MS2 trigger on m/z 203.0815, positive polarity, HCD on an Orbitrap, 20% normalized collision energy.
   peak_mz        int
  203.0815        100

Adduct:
[M+H]+
Which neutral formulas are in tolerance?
C11H10N2O2 (0.0 ppm), C6H11ClN6 (+4.2 ppm), C6H13F3N2S (-4.6 ppm); 4 CHNOPSFCl formulas within 5 ppm
Top-ranked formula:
C11H10N2O2
